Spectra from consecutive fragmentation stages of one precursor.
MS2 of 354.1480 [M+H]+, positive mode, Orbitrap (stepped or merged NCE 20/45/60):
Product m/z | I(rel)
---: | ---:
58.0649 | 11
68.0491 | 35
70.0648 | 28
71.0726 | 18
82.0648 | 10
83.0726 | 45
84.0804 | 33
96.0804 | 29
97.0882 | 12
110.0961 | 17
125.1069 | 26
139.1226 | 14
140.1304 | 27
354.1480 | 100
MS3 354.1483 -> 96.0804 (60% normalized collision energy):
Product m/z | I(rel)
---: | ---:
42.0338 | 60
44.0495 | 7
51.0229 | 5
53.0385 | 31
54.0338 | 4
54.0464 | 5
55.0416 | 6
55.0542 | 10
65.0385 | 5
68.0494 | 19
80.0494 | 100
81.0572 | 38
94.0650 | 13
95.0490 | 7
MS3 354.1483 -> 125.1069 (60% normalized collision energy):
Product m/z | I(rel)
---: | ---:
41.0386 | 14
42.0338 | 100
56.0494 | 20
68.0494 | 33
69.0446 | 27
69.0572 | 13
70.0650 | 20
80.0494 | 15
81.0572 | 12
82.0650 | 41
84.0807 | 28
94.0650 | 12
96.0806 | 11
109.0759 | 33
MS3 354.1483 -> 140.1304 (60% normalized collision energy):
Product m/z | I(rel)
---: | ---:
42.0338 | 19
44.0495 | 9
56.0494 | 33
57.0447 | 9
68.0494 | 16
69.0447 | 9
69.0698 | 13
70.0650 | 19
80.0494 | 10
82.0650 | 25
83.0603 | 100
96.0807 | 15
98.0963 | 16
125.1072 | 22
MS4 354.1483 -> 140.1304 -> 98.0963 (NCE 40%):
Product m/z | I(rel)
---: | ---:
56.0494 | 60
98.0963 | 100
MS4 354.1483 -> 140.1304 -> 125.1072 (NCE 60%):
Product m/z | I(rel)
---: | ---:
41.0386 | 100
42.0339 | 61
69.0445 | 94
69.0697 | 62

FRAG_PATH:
C16H24N3O4S+ -(C10H14N2O4S)-> C6H10N+
C16H24N3O4S+ -(C9H11NO4S)-> C7H13N2+
C16H24N3O4S+ -(C8H8NO4S)-> C8H16N2+ -(C2H4N)-> C6H12N+
C16H24N3O4S+ -(C8H8NO4S)-> C8H16N2+ -(CH3)-> C7H13N2+
FORMULA	C16H23N3O4S
SMILES	Cc1cc([N+](=O)[O-])c(C)c(S(=O)(=O)N(C)C2CN3CCC2CC3)c1
